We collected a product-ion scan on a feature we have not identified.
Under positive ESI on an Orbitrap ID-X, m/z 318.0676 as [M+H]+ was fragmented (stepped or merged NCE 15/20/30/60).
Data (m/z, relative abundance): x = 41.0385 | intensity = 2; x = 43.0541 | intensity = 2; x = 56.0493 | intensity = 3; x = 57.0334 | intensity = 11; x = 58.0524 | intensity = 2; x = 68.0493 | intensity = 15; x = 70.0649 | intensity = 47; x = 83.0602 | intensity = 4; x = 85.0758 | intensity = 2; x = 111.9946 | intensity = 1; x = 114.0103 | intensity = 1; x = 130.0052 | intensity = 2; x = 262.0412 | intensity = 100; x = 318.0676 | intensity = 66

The [M+H]+ assignment implies a neutral mass of 318.0676 - 1.0073 = 317.0603 Da.
Mass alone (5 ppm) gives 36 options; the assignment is C12H16ClN3O3S, error +0.7 ppm, RDBE 6.
What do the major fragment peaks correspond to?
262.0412 C9H13ClN3O2S+, loss of C3H4O
83.0602 C4H7N2+, loss of C8H10ClNO3S
70.0649 C4H8N+, loss of C8H9ClN2O3S; pyrrolinium (proline/pyrrolidine immonium)
68.0493 C4H6N+, loss of C8H11ClN2O3S
57.0334 C3H5O+, loss of C9H12ClN3O2S
Cleaved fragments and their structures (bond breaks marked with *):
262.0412 *N1CCC(NS(=O)(=O)c2cncc(Cl)c2)C1
83.0602 *NC1CCN(*)C1
70.0649 *C1CCN(*)C1
68.0493 *C1CCN(*)C1
Note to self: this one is CCC(=O)N1CCC(NS(=O)(=O)c2cncc(Cl)c2)C1, C12H16ClN3O3S.
